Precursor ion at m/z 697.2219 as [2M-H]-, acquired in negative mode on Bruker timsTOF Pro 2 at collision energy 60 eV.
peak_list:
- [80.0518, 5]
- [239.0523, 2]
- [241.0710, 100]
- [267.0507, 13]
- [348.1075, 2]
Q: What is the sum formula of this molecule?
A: C16H14F3N5O
Q: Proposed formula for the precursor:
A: C32H27F6N10O2-
Q: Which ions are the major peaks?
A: 241.0710 C10H8F3N4-
Q: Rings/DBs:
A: 11
Q: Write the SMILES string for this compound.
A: Cc1[nH]ccc1C(=O)NC(c1cccc(C(F)(F)F)c1)c1nnc[nH]1
